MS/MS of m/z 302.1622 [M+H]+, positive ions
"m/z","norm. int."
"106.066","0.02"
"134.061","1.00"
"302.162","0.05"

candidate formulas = C14H24ClN3O2 (-2.6 ppm), C15H19N5O2 (+3.5 ppm), C9H21F2N5O4 (-4.1 ppm), C12H23ClF3N3 (+5.5 ppm); 22 CHNOPSFCl formulas within 10 ppm
formula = C15H19N5O2
smiles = O=C(CCc1ccccn1)N1CCC(c2nc(=O)[nH][nH]2)CC1
name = 5-{1-[3-(pyridin-2-yl)propanoyl]piperidin-4-yl}-2,3-dihydro-1H-1,2,4-triazol-3-one
instrument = Bruker timsTOF Pro 2
collision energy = 20 eV
ccs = 164.3
